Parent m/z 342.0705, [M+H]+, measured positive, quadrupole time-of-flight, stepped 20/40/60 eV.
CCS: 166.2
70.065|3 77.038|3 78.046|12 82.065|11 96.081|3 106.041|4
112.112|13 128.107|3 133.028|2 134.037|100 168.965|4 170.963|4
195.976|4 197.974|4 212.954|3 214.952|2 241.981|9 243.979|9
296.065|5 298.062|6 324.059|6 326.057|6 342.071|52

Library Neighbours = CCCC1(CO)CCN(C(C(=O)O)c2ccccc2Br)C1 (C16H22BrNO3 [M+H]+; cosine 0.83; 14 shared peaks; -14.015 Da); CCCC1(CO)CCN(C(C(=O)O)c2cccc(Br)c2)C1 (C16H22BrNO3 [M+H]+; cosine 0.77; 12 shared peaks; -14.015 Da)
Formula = C15H20BrNO3
Fragments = 324.059 C15H19BrNO2+, 296.065 C14H19BrNO+, 241.981 C9H9BrNO2+, 195.976 C8H7BrN+, 134.037 C8H6O2+, 112.112 C7H14N+, 82.065 C5H8N+, 78.046 C6H6+
Neutral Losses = H2O (water) to 324.059; CH2O2 (formic acid (or H2O + CO)) to 296.065
Smiles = CCC1(O)CCN(C(C(=O)O)c2ccccc2Br)CC1
